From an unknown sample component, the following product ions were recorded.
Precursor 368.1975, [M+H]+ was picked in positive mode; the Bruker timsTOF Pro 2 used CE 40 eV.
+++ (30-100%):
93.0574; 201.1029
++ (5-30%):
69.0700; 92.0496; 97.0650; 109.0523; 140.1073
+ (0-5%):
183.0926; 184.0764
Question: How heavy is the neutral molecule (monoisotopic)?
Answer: 367.1896
Question: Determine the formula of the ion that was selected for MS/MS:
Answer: C21H26N3O3+
Question: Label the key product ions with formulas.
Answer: 201.1029 C12H13N2O+, 183.0926 C12H11N2+, 140.1073 C8H14NO+, 109.0523 C6H7NO+, 97.0650 C6H9O+, 93.0574 C6H7N+, 92.0496 C6H6N+, 69.0700 C5H9+
Question: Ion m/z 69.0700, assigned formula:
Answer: C5H9+
Question: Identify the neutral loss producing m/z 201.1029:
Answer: C9H13NO2
Question: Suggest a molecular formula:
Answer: C21H25N3O3
Question: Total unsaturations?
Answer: 11
Question: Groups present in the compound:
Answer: amide, benzene ring, pyridine
Question: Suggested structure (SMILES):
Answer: CC(NC(=O)C1CCCC1)C(=O)Nc1cccc(OCc2ccccn2)c1
